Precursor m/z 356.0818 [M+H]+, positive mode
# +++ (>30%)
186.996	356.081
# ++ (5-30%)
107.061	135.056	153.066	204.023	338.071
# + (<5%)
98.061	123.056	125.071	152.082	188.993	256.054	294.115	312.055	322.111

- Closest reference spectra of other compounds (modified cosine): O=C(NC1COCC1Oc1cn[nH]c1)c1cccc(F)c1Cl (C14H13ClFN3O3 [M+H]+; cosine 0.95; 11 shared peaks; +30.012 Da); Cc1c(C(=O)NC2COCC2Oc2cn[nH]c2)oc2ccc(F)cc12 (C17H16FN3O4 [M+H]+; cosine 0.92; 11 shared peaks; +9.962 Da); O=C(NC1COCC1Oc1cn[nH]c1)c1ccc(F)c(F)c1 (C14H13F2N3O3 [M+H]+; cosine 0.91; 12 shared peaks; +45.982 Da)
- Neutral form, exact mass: 355.0735
- Possible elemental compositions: C24H9N3O (-0.1 ppm), C15H21Cl2F2NS (+1.5 ppm), C15H15ClFN3O4 (+2.8 ppm), C8H17F4N5O2S2 (-4.1 ppm), C17H14N3O4P (+6.6 ppm); 117 CHNOPSFCl formulas within 10 ppm
- Suggest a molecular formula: C15H15ClFN3O4
- Propose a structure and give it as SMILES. N(C(=O)c1cc(OC)cc(Cl)c1F)C1COCC1Oc1cn[nH]c1
- Instrument: Bruker timsTOF Pro 2
- Energy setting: 20 eV
- CCS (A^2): 176.2
